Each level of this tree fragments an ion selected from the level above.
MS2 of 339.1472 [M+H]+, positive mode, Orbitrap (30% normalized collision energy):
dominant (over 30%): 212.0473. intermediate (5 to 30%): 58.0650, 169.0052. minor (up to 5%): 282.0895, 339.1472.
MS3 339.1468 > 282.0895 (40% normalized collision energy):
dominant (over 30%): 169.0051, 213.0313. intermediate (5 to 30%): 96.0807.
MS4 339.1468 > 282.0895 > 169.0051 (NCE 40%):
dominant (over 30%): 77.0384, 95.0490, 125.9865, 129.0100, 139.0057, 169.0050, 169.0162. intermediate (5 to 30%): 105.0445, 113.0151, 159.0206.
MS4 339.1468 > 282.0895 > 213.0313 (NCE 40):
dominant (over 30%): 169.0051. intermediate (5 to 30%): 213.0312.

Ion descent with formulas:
C17H24ClN2O3+ -(C3H7N)-> C14H17ClNO3+ -(C6H11NO)-> C8H6ClO2+
C17H24ClN2O3+ -(C3H7N)-> C14H17ClNO3+ -(C4H7N)-> C10H10ClO3+
Formula: C17H23ClN2O3
Smiles: CCN1CCC2(CC1)OCCN2C(=O)c1ccc(OC)c(Cl)c1
